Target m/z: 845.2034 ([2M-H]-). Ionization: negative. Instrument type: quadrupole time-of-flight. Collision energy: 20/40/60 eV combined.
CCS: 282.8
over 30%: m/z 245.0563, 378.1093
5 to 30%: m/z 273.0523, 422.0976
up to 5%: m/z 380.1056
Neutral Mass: 423.1053
Formula: C22H18FN3O3S
